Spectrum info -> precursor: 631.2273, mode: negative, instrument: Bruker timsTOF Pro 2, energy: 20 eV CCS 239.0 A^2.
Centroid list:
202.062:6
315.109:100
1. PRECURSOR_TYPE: [2M-H]-
2. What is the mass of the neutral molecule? 316.1172
3. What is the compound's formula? C15H16N4O4
4. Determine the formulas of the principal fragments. 315.109 C15H15N4O4-
5. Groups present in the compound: carboxylic acid; amide; benzene ring; morpholine
6. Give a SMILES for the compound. Cc1cc(C(=O)N2CCOCC2C(=O)O)ccc1-n1cncn1
